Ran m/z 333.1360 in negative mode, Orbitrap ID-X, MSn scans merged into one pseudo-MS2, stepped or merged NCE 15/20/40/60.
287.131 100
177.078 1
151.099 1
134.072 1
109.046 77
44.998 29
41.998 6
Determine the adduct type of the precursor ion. [M+HCOO]-
What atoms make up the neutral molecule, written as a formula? C15H17FN4O
Which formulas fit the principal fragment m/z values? 287.131 C15H16FN4O-; 109.046 C7H6F-; 41.998 CNO-
What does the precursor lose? CH2O2 (formic acid from the adduct) to 287.131
Best-matching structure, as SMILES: N(C(=O)Cc1ccc(F)cc1)C1CCc2nc(C)nn2C1
